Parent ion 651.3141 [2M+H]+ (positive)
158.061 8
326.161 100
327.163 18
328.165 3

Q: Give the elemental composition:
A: C17H19N5O2
Q: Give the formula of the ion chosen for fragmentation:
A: C34H39N10O4+
Q: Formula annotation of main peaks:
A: 326.161 C17H20N5O2+, 158.061 C10H8NO+
Q: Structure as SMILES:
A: O=c1nc(C2CCCN(Cc3cc4ccccc4[nH]c3=O)C2)[nH][nH]1
Q: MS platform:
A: Bruker timsTOF Pro 2
Q: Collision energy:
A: 40 eV
Q: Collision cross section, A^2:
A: 229.5
